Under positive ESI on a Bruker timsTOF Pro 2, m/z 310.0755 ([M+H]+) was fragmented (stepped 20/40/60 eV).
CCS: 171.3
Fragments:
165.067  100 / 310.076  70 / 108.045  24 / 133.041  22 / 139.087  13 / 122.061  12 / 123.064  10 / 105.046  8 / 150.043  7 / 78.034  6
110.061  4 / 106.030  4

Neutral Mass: 309.0680
Precursor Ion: C14H14ClFN3O2+
Fragments: 78.034 C5H4N+
Formula: C14H13ClFN3O2
Rdbe: 9
Groups: methoxy; urea; benzene ring; pyridine; aryl fluoride; aryl chloride
Smiles: COc1ccc(CNC(=O)Nc2ccc(F)cc2Cl)cn1
